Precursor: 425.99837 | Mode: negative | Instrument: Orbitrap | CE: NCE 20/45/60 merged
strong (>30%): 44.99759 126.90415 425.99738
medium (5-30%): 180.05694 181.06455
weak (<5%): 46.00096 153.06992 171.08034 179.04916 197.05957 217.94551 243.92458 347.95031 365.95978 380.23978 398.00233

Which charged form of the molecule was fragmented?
[M-H]-
State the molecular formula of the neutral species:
C20H14INO2
Fragmentation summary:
181.06455 C13H9O-; 180.05694 C13H8O-; 126.90415 I-
Elucidated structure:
O=C1c2ccccc2C(O)(c2ccccc2)N1c1ccc(I)cc1
What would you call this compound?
3-hydroxy-2-(4-iodophenyl)-3-phenyl-1-isoindolinone
